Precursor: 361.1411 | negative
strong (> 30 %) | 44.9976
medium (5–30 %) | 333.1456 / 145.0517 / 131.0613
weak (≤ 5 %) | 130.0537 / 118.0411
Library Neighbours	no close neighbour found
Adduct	[M+HCOO]-
Formula	C18H16N6
Fragments	145.0517 C7H5N4-; 131.0613 C8H7N2-
Smiles	Cc1nc2ccccc2n1C1CN(c2ncnc3ncccc23)C1
Instrument	Orbitrap ID-X, MSn scans merged into one pseudo-MS2
Collision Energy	merged NCE 15/20/40/60
